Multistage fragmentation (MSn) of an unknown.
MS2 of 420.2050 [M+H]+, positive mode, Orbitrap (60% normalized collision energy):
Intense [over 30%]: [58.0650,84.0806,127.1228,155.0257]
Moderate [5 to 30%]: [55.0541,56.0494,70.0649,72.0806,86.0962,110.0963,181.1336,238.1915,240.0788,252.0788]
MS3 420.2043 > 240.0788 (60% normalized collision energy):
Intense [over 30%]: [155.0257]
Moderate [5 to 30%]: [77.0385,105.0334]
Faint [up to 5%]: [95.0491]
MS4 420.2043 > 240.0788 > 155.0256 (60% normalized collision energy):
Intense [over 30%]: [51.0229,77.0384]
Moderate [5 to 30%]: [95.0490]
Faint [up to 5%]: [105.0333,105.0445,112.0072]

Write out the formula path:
C22H31ClN3O3+ -(C10H16N2O)-> C12H15ClNO2+ -(C4H7NO)-> C8H8ClO+
Proposed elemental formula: C22H30ClN3O3. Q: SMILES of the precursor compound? COc1ccc(CC(=O)N2CCCN(C3CCN(CC4CC4)C3=O)CC2)cc1Cl. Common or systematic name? 3-{4-[2-(3-CHLORO-4-METHOXYPHENYL)ACETYL]-1,4-DIAZEPAN-1-YL}-1-(CYCLOPROPYLMETHYL)PYRROLIDIN-2-ONE.
